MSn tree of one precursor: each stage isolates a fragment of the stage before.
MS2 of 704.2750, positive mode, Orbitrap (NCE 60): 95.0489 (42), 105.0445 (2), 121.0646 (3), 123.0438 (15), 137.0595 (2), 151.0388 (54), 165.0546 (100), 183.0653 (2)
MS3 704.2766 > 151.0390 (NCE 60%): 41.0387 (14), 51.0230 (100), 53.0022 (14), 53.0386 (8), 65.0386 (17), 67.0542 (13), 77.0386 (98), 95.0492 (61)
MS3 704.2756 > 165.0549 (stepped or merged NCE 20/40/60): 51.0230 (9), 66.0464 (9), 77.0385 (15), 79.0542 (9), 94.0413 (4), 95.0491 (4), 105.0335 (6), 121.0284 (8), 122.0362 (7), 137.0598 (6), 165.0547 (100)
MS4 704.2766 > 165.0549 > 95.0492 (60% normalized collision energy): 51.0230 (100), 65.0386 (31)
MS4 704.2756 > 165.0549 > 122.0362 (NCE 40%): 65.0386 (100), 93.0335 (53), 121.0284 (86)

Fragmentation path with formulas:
C31H46NO17+ -(C23H39NO14)-> C8H7O3+
C31H46NO17+ -(C22H37NO14)-> C9H9O3+ -(C3H2O2)-> C6H7O+
C31H46NO17+ -(C22H37NO14)-> C9H9O3+ -(C2H3O)-> C7H6O2+
In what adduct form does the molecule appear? [M+NH4]+. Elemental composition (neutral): C31H42O17. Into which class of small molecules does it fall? Saccharolipids. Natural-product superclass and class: Terpenoids / Monoterpenoids / Secoiridoid monoterpenoids. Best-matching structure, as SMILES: CC=C1C(OC2OC(CO)C(O)C(O)C2O)OC=C(C(=O)OC)C1CC(=O)OCC1OC(OCCc2ccc(O)cc2)C(O)C(O)C1O. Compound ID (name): Nuezhenide.
